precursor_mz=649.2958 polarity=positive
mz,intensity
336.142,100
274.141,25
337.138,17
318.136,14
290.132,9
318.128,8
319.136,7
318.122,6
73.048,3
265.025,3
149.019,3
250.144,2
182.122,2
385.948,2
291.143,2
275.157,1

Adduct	[2M+Na]+
Formula	C15H23NO6
Name	1-{3-hydroxy-1-[(oxolan-3-yloxy)carbonyl]piperidin-3-yl}cyclobutane-1-carboxylic acid
Smiles	O=C(OC1CCOC1)N1CCCC(O)(C2(C(=O)O)CCC2)C1
Instrument	Bruker timsTOF Pro 2
Collision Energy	60 eV
Ccs	233.7
